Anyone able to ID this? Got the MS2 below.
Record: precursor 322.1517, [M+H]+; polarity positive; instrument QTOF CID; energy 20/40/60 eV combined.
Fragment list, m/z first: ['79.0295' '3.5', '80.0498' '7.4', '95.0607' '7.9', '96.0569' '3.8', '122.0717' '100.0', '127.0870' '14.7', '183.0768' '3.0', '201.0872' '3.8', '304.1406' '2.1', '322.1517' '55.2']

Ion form [M+H]+; neutral M computed as 322.1517 - 1.0073 = 321.1444.
Exam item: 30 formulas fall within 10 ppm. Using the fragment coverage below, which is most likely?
C11H20FN5O5 -1.3 ppm, 100%
C14H19N5O4 +2.2 ppm, 100%
C12H24N3O5P -2.9 ppm, 100%
C9H20ClN9O2 +4.9 ppm, 100%
C12H16FN9O -5.5 ppm, 100%
Equal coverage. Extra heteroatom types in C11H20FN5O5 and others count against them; C14H19N5O4 stands (+2.2 ppm, RDBE 8).
Fragments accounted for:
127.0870 C6H11N2O+, loss of C8H9N3O3
122.0717 C6H8N3+, loss of C8H12N2O4
96.0569 C4H6N3+, loss of C10H14N2O4
95.0607 C5H7N2+, loss of C9H13N3O4
80.0498 C5H6N+, loss of C9H14N4O4
Interpreted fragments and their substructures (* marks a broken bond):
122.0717 *CCNc1ncccn1
96.0569 *Nc1ncccn1
It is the C14H19N5O4 compound drawn as CCN1CCN(CC(=O)OCCNc2ncccn2)C(=O)C1=O.
